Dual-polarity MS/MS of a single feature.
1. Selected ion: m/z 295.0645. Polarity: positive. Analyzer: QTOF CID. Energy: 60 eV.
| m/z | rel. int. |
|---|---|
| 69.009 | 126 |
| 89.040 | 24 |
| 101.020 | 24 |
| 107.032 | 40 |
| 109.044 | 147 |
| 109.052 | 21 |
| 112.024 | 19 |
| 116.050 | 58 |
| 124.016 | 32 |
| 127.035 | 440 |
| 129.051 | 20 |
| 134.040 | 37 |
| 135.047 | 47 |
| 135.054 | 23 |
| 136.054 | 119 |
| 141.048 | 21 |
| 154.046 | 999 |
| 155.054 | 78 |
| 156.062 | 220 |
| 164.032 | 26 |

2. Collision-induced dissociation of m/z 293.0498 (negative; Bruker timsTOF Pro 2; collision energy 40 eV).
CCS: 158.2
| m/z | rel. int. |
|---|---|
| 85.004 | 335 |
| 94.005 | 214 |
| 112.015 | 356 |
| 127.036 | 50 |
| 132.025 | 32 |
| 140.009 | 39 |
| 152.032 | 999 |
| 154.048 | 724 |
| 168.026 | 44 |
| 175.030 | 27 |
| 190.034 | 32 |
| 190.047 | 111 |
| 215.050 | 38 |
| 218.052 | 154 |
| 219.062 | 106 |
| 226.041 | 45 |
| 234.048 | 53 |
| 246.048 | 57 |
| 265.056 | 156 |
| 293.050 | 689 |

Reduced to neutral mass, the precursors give 294.0572 from 295.0645 as [M+H]+; 294.0571 from 293.0498 as [M-H]-.
{"formula": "C12H8F2N4O3", "fragments": "from the [M-H]- precursor, 265.056 C11H7F2N4O2-; 154.048 C8H6F2N-; 152.032 C8H4F2N-; 112.015 C3H2N3O2-; 94.005 C3N3O-", "smiles": "O=C(c1n[nH]cc1[N+](=O)[O-])N1CCc2c(F)cc(F)cc21"}
